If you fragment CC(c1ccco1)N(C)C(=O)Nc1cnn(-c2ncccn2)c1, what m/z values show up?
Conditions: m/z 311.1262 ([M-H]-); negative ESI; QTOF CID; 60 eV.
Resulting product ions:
94.0297 = 100%; 69.0339 = 8% = C4H5O-; 106.0665 = 8% = C7H8N-
105.0348 = 4% = C7H5O-; 95.0606 = 2%
